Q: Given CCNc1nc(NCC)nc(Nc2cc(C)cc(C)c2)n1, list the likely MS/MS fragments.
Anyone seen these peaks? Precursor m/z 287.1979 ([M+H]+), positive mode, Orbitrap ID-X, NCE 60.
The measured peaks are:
[43.0289, 10] | [68.0240, 30] | [71.0600, 18] | [96.0552, 29] | [105.0695, 18] | [113.0818, 18] | [123.0800, 10] | [124.0865, 11] | [132.0679, 3] | [133.0756, 4] | [141.1131, 7] | [147.0913, 30] | [172.0866, 100] | [189.1132, 5] | [200.1179, 11] | [217.1445, 7]
